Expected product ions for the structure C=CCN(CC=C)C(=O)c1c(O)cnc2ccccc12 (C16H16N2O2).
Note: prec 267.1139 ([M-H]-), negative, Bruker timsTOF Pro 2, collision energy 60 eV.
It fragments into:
114.036  24 = C8H4N-, 115.043  85 = C8H5N-, 116.051  100 = C8H6N-, 141.046  4 = C9H5N2-, 144.046  84 = C9H6NO-, 169.040  5 = C10H5N2O-, 181.055  4, 207.049  2
CCS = 161.0
